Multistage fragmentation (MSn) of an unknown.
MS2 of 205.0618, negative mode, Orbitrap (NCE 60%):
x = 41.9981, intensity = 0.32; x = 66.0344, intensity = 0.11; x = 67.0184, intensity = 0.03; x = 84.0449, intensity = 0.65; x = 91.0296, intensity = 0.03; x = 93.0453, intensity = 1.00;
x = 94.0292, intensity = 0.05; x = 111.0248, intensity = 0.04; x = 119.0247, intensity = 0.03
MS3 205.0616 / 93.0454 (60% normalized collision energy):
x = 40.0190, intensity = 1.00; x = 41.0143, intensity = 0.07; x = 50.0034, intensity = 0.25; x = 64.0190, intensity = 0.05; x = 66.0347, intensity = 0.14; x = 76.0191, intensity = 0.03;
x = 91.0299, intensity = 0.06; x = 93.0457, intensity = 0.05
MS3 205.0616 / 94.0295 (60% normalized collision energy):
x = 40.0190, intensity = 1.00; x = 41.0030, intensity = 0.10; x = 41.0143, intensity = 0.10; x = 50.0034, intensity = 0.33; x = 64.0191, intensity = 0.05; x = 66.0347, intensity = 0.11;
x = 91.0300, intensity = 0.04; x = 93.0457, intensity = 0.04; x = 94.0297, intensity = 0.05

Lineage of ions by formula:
C10H9N2O3-, minus C5H4O3 gives C5H5N2-
C10H9N2O3-, minus C5H5NO2 gives C5H4NO-
{"adduct": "[M-H]-", "formula": "C10H10N2O3", "smiles": "O=C(O)c1ccnc(NC(=O)C2CC2)c1"}
